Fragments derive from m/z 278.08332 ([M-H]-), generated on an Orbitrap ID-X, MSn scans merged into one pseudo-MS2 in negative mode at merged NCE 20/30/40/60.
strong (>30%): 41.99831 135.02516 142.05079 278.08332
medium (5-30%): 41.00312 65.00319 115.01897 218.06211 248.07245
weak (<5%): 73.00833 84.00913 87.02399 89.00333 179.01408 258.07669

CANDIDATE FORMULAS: C14H14FNO4 (-0.3 ppm), C12H16F3NOS (+0.5 ppm), C17H13NO3 (+3.8 ppm); 15 CHNOPSFCl formulas within 5 ppm
FORMULA: C14H14FNO4
NEUTRAL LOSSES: CH2O (formaldehyde) to 248.07245
DIAGNOSTIC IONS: 41.99831 = cyanate
SMILES: O=C(NC1(CO)CCOC1)c1cc(F)cc2ccoc12
